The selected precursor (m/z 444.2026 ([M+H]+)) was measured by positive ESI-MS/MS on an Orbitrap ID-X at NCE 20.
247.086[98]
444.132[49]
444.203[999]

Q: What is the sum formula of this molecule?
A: C25H25N5O3
Q: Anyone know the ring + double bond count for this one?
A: 16
Q: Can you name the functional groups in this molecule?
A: amide; imide; urea; benzene ring; pyridine; pyrrolidine
Q: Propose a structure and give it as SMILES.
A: O=C(c1cc(-c2cccnc2)nc2ccc(C)cc12)N1CCCC1CC1(C)NC(=O)NC1=O
